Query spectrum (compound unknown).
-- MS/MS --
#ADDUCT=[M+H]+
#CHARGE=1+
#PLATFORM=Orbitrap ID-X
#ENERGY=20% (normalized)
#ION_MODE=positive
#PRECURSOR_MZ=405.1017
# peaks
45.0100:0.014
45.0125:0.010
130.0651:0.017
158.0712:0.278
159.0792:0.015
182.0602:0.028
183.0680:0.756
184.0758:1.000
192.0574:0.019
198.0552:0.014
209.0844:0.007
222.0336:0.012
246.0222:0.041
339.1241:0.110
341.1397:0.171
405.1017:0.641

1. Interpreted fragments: 184.0758 C12H10NO+, 183.0680 C12H9NO+, 158.0712 C9H8N3+
2. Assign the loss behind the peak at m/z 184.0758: C9H7N3O2S
3. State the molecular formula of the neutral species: C21H16N4O3S
4. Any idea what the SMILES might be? CN1C(=O)c2cccc3c(S(=O)(=O)Nc4cc(-c5ccccc5)[nH]n4)ccc1c23
